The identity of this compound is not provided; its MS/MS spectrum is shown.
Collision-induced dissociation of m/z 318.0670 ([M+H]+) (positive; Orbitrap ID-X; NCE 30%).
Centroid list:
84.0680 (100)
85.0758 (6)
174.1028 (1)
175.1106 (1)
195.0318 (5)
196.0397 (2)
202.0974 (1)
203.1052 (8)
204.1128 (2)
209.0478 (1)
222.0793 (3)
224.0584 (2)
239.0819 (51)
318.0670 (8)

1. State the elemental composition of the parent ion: C12H17ClN3O3S+
2. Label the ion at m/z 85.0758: C4H9N2+
3. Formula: C12H16ClN3O3S
4. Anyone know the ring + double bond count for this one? 6
5. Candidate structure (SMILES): Cc1c(OCC2=NCCN2)ccc(Cl)c1NS(C)(=O)=O
6. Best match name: Dabuzalgron
